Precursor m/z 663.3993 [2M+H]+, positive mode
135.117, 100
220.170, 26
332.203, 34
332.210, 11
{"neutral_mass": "331.1948", "formula": "C20H26FNO2", "fragments": "220.170 C14H22NO+; 135.117 C10H15+", "groups": "amide, benzene ring, aryl fluoride", "name": "N-(adamantan-1-yl)-4-(4-fluorophenoxy)butanamide", "smiles": "C(=O)(CCCOc1ccc(F)cc1)NC12CC3CC(CC(C3)C1)C2", "instrument": "Bruker timsTOF Pro 2", "collision_energy": "60 eV"}
